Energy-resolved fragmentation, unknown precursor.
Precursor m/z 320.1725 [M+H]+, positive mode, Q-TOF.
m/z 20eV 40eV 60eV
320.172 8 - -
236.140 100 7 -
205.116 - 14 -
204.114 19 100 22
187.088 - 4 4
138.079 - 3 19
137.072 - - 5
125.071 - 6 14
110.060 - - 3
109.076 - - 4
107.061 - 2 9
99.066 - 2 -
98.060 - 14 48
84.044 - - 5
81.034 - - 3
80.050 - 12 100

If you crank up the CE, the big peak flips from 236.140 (C12H18N3O2+) to 80.050 (C5H6N+).
Q: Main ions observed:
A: 236.140 C12H18N3O2+, 204.114 C11H14N3O+, 125.071 C6H9N2O+, 98.060 C5H8NO+, 80.050 C5H6N+
Q: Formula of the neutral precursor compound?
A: C15H21N5O3
Q: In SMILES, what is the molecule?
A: CCc1cc(O)nc(CN2CC(OC)CC2c2nc(C)no2)n1
